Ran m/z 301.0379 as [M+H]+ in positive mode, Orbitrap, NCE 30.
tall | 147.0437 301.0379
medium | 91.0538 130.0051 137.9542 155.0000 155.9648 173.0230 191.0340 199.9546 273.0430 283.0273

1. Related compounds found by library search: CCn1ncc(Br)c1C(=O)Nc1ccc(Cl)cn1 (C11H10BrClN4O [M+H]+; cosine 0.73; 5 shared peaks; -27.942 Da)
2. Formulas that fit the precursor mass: C15H9ClN2O3 (+1.5 ppm), C10H12ClF3N2OS (-1.6 ppm), C9H13FO8S (-3.0 ppm), C13H14ClO4P (-4.0 ppm), C9H10ClN6O2P (+5.0 ppm); 34 CHNOPSFCl formulas within 5 ppm
3. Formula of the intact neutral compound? C15H9ClN2O3
4. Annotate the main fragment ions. 283.0273 C15H8ClN2O2+; 173.0230 C10H5O3+; 147.0437 C9H7O2+
5. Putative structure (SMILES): O=C(Nc1ccc(Cl)cn1)c1cc(=O)c2ccccc2o1
